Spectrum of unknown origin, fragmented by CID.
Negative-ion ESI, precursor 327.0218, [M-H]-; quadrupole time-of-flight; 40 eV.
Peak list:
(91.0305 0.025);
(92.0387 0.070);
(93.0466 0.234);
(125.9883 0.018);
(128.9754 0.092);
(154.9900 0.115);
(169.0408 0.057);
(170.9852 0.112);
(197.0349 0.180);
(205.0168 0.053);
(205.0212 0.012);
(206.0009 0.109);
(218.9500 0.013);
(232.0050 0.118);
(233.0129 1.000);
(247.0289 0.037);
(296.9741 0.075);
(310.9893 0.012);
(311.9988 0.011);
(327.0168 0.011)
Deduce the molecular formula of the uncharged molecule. C13H13ClN2O4S. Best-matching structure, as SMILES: COc1cc(S(=O)(=O)Nc2cccnc2)c(OC)cc1Cl.
